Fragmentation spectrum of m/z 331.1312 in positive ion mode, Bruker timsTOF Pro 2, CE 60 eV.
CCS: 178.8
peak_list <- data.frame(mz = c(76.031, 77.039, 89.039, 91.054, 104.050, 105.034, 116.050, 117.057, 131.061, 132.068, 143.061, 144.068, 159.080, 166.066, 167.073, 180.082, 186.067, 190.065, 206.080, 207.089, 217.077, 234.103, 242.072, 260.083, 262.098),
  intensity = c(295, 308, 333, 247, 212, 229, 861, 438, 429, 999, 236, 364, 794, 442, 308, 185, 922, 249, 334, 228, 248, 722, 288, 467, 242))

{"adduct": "[M+H]+", "formula": "C18H14N6O", "groups": "amide, benzene ring, imidazole", "smiles": "O=C(Nc1cccc(-n2ccnc2)c1)c1cccc(-n2ccnn2)c1"}
